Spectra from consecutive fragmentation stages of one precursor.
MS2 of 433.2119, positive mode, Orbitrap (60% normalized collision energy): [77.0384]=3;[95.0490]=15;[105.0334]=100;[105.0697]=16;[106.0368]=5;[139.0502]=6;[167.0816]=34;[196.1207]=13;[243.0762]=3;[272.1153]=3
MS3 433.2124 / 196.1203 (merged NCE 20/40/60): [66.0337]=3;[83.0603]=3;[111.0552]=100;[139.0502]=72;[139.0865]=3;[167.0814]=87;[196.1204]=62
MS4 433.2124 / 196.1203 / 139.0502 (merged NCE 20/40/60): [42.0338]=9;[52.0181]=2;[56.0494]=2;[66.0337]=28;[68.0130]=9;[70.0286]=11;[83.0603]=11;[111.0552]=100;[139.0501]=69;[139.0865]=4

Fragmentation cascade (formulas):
C26H29N2O4+, minus C16H13O2 gives C10H16N2O2+
How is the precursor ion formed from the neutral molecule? [M+H]+. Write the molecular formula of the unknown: C26H28N2O4. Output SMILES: CCOc1cc(NC(=O)c2ccccc2)c(OCC)cc1NC(=O)CCc1ccccc1.
